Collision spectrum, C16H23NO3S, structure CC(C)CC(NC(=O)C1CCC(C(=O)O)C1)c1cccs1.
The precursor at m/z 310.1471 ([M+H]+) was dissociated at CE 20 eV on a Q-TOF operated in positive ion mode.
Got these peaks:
30-100%: 97.0109 [C5H5S+],153.0738 [C9H13S+]
5-30%: 86.0966 [C5H12N+],140.0717 [C7H10NO2+],141.0557 [C7H9O3+],158.0825 [C7H12NO3+]
0-5%: 99.0067,155.0684,226.1450 [C12H20NO3+],310.1477 [C16H24NO3S+]
